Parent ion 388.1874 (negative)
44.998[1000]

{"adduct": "[M+HCOO]-", "neutral_mass": "343.1896", "formula": "C19H25N3O3", "smiles": "c1cc(CN2CC(C(=O)N3CCNC(=O)C3(C)C)CC2=O)ccc1C", "instrument": "Orbitrap ID-X", "collision_energy": "NCE 60"}
